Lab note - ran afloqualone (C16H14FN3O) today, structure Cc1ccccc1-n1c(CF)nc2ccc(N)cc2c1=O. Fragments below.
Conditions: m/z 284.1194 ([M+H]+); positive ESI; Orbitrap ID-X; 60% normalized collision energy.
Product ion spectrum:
mz_values = [65.038,91.054,92.049,110.060,117.057,118.052,118.065,130.065,146.060,150.071,151.066,174.066,193.064,194.072,222.102,249.089];
intensity_values = [418,1000,559,122,163,101,134,310,789,66,284,55,63,55,50,121];
assignment = ["","C7H7+","","","","","","","","","C8H8FN2+","C9H8N3O+","","C9H9FN3O+","C14H12N3+","C15H11N3O+"]
